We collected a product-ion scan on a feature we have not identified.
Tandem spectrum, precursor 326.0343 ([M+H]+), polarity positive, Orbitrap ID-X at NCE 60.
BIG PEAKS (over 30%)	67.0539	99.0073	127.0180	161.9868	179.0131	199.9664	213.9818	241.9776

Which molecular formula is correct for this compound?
C15H13Cl2NO3
In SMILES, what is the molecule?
O=C(O)C1C2C=CC(C2)C1C(=O)Nc1ccc(Cl)c(Cl)c1
